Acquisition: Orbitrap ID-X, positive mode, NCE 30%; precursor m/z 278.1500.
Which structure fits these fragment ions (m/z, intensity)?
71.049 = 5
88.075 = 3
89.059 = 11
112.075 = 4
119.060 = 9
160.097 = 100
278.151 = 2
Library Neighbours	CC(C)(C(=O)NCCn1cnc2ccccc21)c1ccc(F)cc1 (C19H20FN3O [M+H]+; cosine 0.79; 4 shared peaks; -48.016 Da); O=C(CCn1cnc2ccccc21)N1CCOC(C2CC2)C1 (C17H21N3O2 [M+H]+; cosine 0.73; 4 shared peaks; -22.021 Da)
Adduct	[M+H]+
Neutral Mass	277.1426
Candidate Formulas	C14H19N3O3 (+0.3 ppm), C9H20ClN7O (+3.4 ppm), C11H20FN3O4 (-3.8 ppm); 6 CHNOPSFCl formulas within 5 ppm
Formula	C14H19N3O3
Smiles	CC(O)C(=O)NC(C)(CO)Cn1cnc2ccccc21
